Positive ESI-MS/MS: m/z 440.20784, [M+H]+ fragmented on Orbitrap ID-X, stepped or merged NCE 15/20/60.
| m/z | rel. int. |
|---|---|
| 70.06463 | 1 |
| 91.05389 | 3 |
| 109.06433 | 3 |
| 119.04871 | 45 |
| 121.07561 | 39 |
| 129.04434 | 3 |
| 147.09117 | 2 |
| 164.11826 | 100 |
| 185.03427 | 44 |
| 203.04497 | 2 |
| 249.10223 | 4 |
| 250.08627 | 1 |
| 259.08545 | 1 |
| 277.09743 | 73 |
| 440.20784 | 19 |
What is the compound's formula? C26H25N5O2
Main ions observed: 277.09743 C17H13N2O2+; 185.03427 C10H5N2O2+; 164.11826 C9H14N3+; 121.07561 C7H9N2+; 119.04871 C8H7O+
Give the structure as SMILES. Cc1cccc(C(=O)Nc2c(C(=O)N3CCN(c4ccccn4)CC3)[nH]c3ccccc23)c1
